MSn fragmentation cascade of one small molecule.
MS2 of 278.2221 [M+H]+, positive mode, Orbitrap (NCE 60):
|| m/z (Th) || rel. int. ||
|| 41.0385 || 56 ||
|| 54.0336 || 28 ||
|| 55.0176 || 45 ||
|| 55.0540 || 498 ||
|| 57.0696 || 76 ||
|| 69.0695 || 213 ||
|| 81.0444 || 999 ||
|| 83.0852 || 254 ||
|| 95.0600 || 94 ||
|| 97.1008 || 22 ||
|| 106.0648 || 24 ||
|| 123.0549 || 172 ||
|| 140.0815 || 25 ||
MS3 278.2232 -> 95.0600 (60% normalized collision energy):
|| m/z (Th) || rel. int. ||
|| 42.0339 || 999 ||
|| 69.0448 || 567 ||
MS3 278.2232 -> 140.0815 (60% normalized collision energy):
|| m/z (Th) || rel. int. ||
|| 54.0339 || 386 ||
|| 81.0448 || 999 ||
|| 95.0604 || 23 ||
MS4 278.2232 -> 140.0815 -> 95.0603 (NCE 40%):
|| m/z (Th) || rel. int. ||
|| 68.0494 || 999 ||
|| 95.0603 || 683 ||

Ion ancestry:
C16H28N3O+ -(C11H21NO)-> C5H7N2+
C16H28N3O+ -(C10H18)-> C6H10N3O+ -(CH3NO)-> C5H7N2+
Candidate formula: C16H27N3O
SMILES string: CC1(C)CC(NC(=O)CCc2cn[nH]c2)CC(C)(C)C1
Name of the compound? 3-(1H-PYRAZOL-4-YL)-N-(3,3,5,5-TETRAMETHYLCYCLOHEXYL)PROPANAMIDE
